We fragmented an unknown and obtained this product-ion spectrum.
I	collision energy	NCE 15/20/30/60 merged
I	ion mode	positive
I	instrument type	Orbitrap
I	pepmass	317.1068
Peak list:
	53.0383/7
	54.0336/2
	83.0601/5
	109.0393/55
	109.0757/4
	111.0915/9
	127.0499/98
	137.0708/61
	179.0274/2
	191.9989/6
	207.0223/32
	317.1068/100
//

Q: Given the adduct [M+H]+, what is the neutral mass? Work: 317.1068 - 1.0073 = 316.0995 Da.
29 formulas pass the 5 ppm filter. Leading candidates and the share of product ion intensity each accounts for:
C15H16N4O2S +0.4 ppm, 100%
C14H18ClFN2O3 +1.7 ppm, 100%
C13H18FN2O4P +2.2 ppm, 98%
C12H17FN4O3S -3.2 ppm, 100%
Candidate C15H16N4O2S preferred (+0.4 ppm, RDBE 10); candidates such as C14H18ClFN2O3 achieve the same coverage only with more heteroatom kinds.
Identify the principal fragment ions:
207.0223 C9H7N2O2S+, loss of C6H10N2
191.9989 C8H4N2O2S+, loss of C7H13N2
137.0708 C7H9N2O+, loss of C8H8N2OS
111.0915 C6H11N2+, loss of C9H6N2O2S
109.0757 C6H9N2+, loss of C9H8N2O2S
109.0393 C5H5N2O+, loss of C10H12N2OS
83.0601 C4H7N2+, loss of C11H10N2O2S
Putative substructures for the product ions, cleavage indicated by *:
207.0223 *C(=O)Nc1nc2ccc(OC)cc2s1
191.9989 *Oc1ccc2nc(NC(*)=O)sc2c1
137.0708 *C(=O)c1cc(C)nn1CC
111.0915 *c1cc(C)nn1CC
Structure: O(C)c1ccc2nc(NC(=O)c3cc(C)nn3CC)sc2c1 (C15H16N4O2S).
